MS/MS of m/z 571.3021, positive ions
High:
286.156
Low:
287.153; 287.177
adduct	[2M+H]+
formula	C16H19N3O2
rdbe	9
instrument	Bruker timsTOF Pro 2
collision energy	20 eV
ccs	241.7
